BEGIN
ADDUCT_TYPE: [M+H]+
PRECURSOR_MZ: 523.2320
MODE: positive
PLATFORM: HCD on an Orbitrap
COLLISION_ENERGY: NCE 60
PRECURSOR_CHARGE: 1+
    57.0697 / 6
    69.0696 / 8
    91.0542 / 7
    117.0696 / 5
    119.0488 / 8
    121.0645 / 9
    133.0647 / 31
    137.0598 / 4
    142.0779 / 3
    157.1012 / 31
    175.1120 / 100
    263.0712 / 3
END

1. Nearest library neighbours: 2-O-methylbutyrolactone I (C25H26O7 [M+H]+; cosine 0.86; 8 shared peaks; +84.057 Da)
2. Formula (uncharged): C30H34O8
3. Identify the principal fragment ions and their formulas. 175.1120 C12H15O+; 157.1012 C12H13+; 133.0647 C9H9O+; 121.0645 C8H9O+; 119.0488 C8H7O+; 91.0542 C7H7+; 69.0696 C5H9+; 57.0697 C4H9+
4. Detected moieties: ester; lactone; phenol; methoxy; benzene ring; prenyl
5. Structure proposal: COC(=O)C1(Cc2ccc(O)c(CC=C(C)C)c2)OC(=O)C(OC)=C1c1cc(O)c(O)c(CC=C(C)C)c1
